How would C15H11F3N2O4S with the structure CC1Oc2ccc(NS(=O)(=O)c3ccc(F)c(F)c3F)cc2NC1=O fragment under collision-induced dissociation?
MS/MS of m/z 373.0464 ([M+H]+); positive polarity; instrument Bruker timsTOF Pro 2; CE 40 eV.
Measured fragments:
| m/z | 相対強度 | 帰属 |
| ---: | ---: | ---: |
| 95.037 | 23 |  |
| 104.050 | 16 | C7H6N+ |
| 121.076 | 16 | C7H9N2+ |
| 122.048 | 69 | C6H6N2O+ |
| 123.057 | 21 |  |
| 132.045 | 29 | C8H6NO+ |
| 134.048 | 57 | C7H6N2O+ |
| 135.056 | 77 | C7H7N2O+ |
| 148.064 | 20 |  |
| 149.072 | 100 |  |
| 150.079 | 68 | C8H10N2O+ |
| 159.056 | 17 |  |
| 160.064 | 58 | C9H8N2O+ |
| 163.051 | 18 |  |
| 177.067 | 44 |  |
| 194.973 | 28 | C6H2F3O2S+ |
